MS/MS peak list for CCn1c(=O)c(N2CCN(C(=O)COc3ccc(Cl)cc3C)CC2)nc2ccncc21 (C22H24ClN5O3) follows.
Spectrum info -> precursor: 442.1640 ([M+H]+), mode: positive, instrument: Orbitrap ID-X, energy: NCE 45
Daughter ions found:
moz=191.0925 | height=1.00 | ion=C9H11N4O+
moz=203.0927 | height=0.36 | ion=C10H11N4O+
moz=217.1084 | height=0.16 | ion=C11H13N4O+
moz=229.1084 | height=0.12 | ion=C12H13N4O+
moz=230.1152 | height=0.20
moz=258.1350 | height=0.46 | ion=C13H16N5O+
moz=272.1144 | height=0.53 | ion=C13H14N5O2+
moz=442.1637 | height=0.14 | ion=C22H25ClN5O3+
